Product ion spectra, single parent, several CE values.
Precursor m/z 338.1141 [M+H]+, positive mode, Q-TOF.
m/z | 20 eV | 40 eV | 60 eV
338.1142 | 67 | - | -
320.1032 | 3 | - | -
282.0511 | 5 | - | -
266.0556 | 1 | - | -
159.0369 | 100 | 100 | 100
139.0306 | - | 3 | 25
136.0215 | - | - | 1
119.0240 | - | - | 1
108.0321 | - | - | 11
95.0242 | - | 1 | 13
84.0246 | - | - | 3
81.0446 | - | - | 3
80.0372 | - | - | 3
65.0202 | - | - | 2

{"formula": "C16H17F2N3OS", "smiles": "C(=O)(c1ccn(CC(F)F)n1)N1CC(C)(C)Sc2ccccc21"}
